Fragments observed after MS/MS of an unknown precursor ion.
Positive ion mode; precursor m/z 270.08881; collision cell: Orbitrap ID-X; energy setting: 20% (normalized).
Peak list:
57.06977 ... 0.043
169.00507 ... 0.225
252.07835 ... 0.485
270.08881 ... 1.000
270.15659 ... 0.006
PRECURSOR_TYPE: [M+H]+
Which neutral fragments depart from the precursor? H2O (water) to 252.07835
Formula: C13H16ClNO3
Propose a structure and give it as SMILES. c1(CNC(=O)C(C)(C)C)ccc(Cl)c(C(=O)O)c1
